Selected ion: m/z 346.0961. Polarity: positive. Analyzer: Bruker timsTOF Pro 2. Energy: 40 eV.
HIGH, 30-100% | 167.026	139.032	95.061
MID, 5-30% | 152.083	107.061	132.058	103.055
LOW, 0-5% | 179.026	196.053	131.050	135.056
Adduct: [M+H]+
Formula: C17H16ClN3O3
Rdbe: 11
Smiles: c1ccncc1NC(=O)CNC(=O)C1CCOc2ccc(Cl)cc21
Name: 2-[(6-chloro-3,4-dihydro-2H-1-benzopyran-4-yl)formamido]-N-(pyridin-3-yl)acetamide
